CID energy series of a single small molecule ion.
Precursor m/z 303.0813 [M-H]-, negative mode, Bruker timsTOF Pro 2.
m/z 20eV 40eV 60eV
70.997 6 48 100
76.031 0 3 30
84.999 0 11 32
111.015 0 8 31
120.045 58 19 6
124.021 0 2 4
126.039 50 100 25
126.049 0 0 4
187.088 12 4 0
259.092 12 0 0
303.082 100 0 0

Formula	C15H16N2O3S
Smiles	Cc1csc(C(C)CNC(=O)c2ccc(C(=O)O)cc2)n1
Name	4-{[2-(4-methyl-1,3-thiazol-2-yl)propyl]carbamoyl}benzoic acid
